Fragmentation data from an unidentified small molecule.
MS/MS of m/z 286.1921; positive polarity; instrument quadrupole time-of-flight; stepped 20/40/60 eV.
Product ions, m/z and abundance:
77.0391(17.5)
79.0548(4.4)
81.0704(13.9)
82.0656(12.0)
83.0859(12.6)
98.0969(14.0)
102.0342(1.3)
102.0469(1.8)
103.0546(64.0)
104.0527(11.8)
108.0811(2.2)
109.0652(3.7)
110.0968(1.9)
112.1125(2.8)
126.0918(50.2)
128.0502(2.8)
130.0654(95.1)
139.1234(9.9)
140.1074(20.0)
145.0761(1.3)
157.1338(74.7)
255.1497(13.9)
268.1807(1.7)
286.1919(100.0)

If [M+H]+ is correct, the neutral compound is 286.1921 - 1.0073 = 285.1848 Da.
Exam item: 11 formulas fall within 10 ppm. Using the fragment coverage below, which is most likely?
C14H24FN3O2 -1.5 ppm, 56%
C17H23N3O +2.5 ppm, 97%
C15H28NO2P -3.3 ppm, 36%
C10H20FN9 +7.9 ppm, 36%
C14H27N3OS -9.3 ppm, 58%
m/z 268.1807 cannot arise from C14H27N3OS, but from C17H23N3O it is readily C17H22N3+.
With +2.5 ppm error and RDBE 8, C17H23N3O fits the fragments better than the alternatives.
The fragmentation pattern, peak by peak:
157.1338 C8H17N2O+, loss of C9H7N
140.1074 C8H14NO+, loss of C9H10N2
130.0654 C9H8N+, loss of C8H16N2O
126.0918 C7H12NO+, loss of C10H12N2
103.0546 C8H7+, loss of C9H17N3O
98.0969 C6H12N+, loss of C11H12N2O
77.0391 C6H5+, loss of C11H19N3O; phenyl
Proposed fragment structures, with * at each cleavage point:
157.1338 *NC1CCCCC1C(=O)NC
140.1074 *C1CCCCC1C(=O)NC
130.0654 *C(C)c1cccc(C#N)c1
103.0546 *c1cccc(C(*)C)c1
Match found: C17H23N3O / N(C)C(=O)C1CCCCC1NC(C)c1cccc(C#N)c1
